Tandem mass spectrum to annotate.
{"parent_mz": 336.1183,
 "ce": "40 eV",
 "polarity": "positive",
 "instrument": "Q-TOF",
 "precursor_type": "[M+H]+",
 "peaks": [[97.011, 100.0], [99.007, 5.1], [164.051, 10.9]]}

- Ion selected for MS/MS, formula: C16H19FN3O2S+
- What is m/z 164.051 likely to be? C9H7FNO+
- Proposed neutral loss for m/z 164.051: C7H12N2OS
- Which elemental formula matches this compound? C16H18FN3O2S
- Ring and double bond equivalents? 9
- What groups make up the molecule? amide; aniline nitrogen; benzene ring; thiophene; aryl fluoride
- Annotated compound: 5-fluoro-4-methyl-2-[({methyl[(thiophen-2-yl)methyl]carbamoyl}methyl)amino]benzamide
- Deduced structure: Cc1cc(NCC(=O)N(C)Cc2cccs2)c(C(N)=O)cc1F
